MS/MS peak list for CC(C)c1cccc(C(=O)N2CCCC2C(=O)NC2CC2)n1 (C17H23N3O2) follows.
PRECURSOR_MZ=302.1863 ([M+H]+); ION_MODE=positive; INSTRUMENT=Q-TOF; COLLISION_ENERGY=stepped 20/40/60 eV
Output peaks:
- > 30 %: 217.135 [C13H17N2O+] 120.082 [C8H10N+]
- 5–30 %: 302.187 [C17H24N3O2+] 245.129 [C14H17N2O2+] 148.077 [C9H10NO+] 93.071 91.055 [C7H7+] 77.040
- ≤ 5 %: 166.087 [C9H12NO2+] 138.092 [C8H12NO+] 103.055 [C8H7+]
